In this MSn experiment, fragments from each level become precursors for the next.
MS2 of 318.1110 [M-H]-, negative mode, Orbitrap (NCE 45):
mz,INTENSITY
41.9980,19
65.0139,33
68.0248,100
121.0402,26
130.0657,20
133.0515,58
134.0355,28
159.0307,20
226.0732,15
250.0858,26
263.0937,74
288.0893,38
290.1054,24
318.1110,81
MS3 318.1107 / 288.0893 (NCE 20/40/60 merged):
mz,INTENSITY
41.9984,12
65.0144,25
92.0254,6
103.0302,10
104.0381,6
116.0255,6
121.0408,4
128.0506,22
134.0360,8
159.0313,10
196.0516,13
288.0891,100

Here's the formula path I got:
C16H12N7O-, minus H2N2 gives C16H10N5O-
Question: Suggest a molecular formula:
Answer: C16H13N7O
Question: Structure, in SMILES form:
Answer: O=C(Nc1ccnc2ccnn12)c1ccc(Cn2cncn2)cc1
